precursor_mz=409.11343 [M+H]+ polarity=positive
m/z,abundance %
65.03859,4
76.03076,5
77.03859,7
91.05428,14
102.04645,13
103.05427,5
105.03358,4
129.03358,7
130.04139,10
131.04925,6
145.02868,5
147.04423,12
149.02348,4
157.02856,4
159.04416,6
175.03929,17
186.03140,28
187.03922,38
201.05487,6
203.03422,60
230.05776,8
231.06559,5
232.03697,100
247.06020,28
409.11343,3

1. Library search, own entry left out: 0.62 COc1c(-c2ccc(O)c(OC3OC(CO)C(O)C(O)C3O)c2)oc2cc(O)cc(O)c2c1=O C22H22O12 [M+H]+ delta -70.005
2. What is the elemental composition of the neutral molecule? C19H20O10
3. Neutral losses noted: C6H10O5 (an anhydrohexose) to 247.06020
4. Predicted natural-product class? Polyketides; Chromanes; Chromones
5. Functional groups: alcohol, methoxy, glycoside, benzene ring, furan
6. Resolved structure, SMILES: COc1c2ccoc2cc2oc(COC3OC(CO)C(O)C(O)C3O)cc(=O)c12
7. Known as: Khelloside
8. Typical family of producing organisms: Apiaceae
9. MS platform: Orbitrap ID-X, MSn scans merged into one pseudo-MS2
10. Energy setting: stepped or merged NCE 20/30/40/60
